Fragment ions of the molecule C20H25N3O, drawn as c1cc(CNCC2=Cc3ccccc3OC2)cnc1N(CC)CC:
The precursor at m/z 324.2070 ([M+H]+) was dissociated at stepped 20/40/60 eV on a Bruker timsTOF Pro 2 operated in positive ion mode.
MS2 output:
94.0658	6	C6H8N+
107.0612	11	C6H7N2+
122.0719	6
135.0924	23	C8H11N2+
137.1082	13	C8H13N2+
148.0970	7
150.1056	27
151.1235	7	C9H15N2+
163.1239	58	C10H15N2+
165.1395	45	C10H17N2+
178.1347	11	C10H16N3+
324.2077	100	C20H26N3O+
Ion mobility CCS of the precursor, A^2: 170.1
